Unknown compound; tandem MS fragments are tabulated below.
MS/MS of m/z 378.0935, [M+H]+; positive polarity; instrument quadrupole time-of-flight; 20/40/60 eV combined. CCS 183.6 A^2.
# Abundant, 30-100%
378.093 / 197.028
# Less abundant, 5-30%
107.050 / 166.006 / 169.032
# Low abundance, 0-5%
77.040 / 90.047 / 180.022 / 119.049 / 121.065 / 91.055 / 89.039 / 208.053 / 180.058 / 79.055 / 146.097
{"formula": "C19H20ClNO3S", "smiles": "c1cc(Cl)cc2c1N(C(=O)c1cc(S(C)(=O)=O)ccc1C)CCCC2"}
